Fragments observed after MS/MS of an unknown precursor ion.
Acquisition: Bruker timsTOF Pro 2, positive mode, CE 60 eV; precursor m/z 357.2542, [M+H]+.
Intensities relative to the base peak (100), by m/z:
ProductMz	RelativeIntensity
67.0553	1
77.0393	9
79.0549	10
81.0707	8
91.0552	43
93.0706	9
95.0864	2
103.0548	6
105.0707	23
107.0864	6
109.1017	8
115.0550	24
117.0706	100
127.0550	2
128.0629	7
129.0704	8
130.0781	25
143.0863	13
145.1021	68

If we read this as [M+H]+, the neutral should be 357.2542 - 1.0073 = 356.2469 Da.
Of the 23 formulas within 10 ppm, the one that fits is C22H32N2O2 (+1.5 ppm, RDBE 8).
Which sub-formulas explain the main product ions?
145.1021 C11H13+, loss of C11H20N2O2
143.0863 C11H11+, loss of C11H22N2O2
130.0781 C10H10+, loss of C12H23N2O2
117.0706 C9H9+, loss of C13H24N2O2
115.0550 C9H7+, loss of C13H26N2O2
105.0707 C8H9+, loss of C14H24N2O2
91.0552 C7H7+, loss of C15H26N2O2; benzyl/tropylium
For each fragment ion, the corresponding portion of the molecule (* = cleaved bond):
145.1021 *CCC1Cc2ccccc2C1
143.0863 *CCC1Cc2ccccc2C1
130.0781 *CC1Cc2ccccc2C1
117.0706 *C1Cc2ccccc2C1
The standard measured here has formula C22H32N2O2 and structure O=C(NCCC1Cc2ccccc2C1)NC1CCC2(CCOCC2)CC1.
